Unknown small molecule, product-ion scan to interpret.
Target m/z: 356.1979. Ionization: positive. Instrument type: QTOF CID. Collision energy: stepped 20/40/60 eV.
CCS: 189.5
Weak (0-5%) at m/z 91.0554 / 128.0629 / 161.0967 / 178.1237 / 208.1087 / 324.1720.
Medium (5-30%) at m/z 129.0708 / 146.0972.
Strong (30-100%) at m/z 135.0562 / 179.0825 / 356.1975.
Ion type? [M+H]+. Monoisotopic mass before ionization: 355.1896. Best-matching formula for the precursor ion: C20H26N3O3+. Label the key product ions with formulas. 208.1087 C10H14N3O2+; 179.0825 C9H11N2O2+; 178.1237 C11H16NO+; 146.0972 C10H12N+; 135.0562 C7H7N2O+; 129.0708 C10H9+; 128.0629 C10H8+. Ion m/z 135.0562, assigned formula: C7H7N2O+. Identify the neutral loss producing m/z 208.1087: C10H12O. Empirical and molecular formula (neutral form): C20H25N3O3. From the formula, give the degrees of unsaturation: 10. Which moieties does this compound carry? amide; methoxy; benzene ring; pyrazole. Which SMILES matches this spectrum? c1cccc(C2(COC)CN(C(=O)c3n[nH]c4c3CC(C)OC4C)C2)c1. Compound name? rac-1-[(5R,7S)-5,7-dimethyl-1H,4H,5H,7H-pyrano[3,4-c]pyrazole-3-carbonyl]-3-(methoxymethyl)-3-phenylazetidine.
